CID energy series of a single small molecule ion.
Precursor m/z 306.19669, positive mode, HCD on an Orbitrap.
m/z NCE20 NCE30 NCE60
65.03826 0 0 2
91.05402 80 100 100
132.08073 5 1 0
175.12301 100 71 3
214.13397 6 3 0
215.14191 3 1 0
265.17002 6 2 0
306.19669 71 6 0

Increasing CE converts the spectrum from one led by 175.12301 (C11H15N2+) to one led by 91.05402 (C7H7+).
Adduct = [M+H]+
Formula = C20H23N3
Smiles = N#CCC1CN(Cc2ccccc2)CCN1Cc1ccccc1
